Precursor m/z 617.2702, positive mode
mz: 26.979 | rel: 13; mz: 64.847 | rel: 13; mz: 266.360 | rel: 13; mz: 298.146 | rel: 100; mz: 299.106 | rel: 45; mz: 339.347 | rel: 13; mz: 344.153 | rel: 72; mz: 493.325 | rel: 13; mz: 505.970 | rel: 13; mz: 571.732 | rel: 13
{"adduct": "[2M+Na]+", "formula": "C15H23NO3S", "instrument": "Bruker timsTOF Pro 2", "collision_energy": "20 eV", "ccs": "234.3"}
